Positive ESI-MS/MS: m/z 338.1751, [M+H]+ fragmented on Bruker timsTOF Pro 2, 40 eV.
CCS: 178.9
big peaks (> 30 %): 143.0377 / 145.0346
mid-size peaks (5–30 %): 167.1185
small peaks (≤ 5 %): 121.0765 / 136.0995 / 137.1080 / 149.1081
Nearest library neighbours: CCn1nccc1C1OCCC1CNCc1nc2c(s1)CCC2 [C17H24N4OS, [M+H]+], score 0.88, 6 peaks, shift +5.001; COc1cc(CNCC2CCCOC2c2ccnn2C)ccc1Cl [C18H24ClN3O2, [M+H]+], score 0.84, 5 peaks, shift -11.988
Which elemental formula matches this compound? C16H24ClN5O
Can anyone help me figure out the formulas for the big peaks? 167.1185 C9H15N2O+; 143.0377 C6H8ClN2+; 137.1080 C8H13N2+; 121.0765 C7H9N2+
Candidate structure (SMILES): c1(Cl)c(CNCC2CCOC2c2ccnn2CC)nn(C)c1C
Compound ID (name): [(4-chloro-1,5-dimethyl-1H-pyrazol-3-yl)methyl]({[(2R,3S)-2-(1-ethyl-1H-pyrazol-5-yl)oxolan-3-yl]methyl})amine
